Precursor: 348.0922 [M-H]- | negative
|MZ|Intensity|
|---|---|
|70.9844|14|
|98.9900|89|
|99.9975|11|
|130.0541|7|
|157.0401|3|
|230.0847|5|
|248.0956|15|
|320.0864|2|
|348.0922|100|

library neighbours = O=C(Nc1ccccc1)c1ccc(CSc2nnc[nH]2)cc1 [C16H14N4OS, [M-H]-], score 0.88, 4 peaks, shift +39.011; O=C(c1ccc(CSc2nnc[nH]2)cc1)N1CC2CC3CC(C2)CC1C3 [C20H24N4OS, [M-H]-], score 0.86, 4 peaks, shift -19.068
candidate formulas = C18H15N5OS (-0.7 ppm), C15H13F2N5O3 (+2.4 ppm), C9H24ClN5O3S2 (-4.1 ppm), C11H24ClNO7S (+9.4 ppm); 83 CHNOPSFCl formulas within 10 ppm
formula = C18H15N5OS
fragments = 230.0847 C16H10N2-; 157.0401 C9H5N2O-; 130.0541 C8H6N2-; 99.9975 C2H2N3S-
smiles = c1(CSc2nnc[nH]2)ccc(C(=O)Nc2cc(C#N)ccc2C)cc1
instrument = Bruker timsTOF Pro 2
collision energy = stepped 20/40/60 eV
ccs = 180.3
